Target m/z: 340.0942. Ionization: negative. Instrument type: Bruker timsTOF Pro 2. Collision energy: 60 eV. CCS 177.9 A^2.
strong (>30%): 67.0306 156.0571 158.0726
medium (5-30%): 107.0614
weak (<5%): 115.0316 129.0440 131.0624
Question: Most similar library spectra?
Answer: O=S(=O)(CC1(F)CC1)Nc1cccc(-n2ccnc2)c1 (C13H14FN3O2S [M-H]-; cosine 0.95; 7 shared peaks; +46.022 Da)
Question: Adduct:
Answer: [M-H]-
Question: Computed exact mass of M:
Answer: 341.1010
Question: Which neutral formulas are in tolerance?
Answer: C15H17F2N3O2S (+1.5 ppm), C11H21Cl2N5O3 (-2.0 ppm), C11H17F2N3O7 (-5.8 ppm), C13H16F5N3S (+8.7 ppm), C13H25FNO2PS2 (-9.8 ppm); 81 CHNOPSFCl formulas within 10 ppm
Question: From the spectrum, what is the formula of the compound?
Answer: C15H17F2N3O2S
Question: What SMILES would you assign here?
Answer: O=S(=O)(CC1CCC(F)(F)C1)Nc1cccc(-n2ccnc2)c1
